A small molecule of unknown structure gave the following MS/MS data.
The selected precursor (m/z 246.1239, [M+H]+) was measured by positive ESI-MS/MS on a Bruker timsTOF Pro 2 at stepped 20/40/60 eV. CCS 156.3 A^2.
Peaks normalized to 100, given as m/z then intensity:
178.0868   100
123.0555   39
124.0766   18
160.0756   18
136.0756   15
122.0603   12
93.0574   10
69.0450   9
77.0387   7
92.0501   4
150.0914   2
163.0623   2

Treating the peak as [M+H]+ leaves a neutral of 246.1239 - 1.0073 = 245.1166 Da.
Mass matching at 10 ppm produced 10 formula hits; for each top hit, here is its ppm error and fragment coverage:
C13H15N3O2 +0.8 ppm, 92%
C10H16FN3O3 -3.9 ppm, 49%
C8H16ClN7 +4.3 ppm, 50%
C13H15N3O2 explains the most fragment signal, so it is taken as the formula (+0.8 ppm, 8 rings plus double bonds).
Assign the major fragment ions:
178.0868 C10H12NO2+, loss of C3H4N2
160.0756 C10H10NO+, loss of C3H6N2O
136.0756 C8H10NO+, loss of C5H6N2O
124.0766 C7H10NO+, loss of C6H6N2O
123.0555 C6H7N2O+, loss of C7H9NO
Cleavage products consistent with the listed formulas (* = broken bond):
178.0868 *CCC(=O)Nc1ccc(OC)cc1
136.0756 *CC(=O)Nc1ccc(*)cc1
124.0766 *Nc1ccc(OC)cc1
123.0555 *C(=O)CCn1cccn1
Taken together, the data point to C(CC(=O)Nc1ccc(OC)cc1)n1cccn1 (C13H15N3O2).
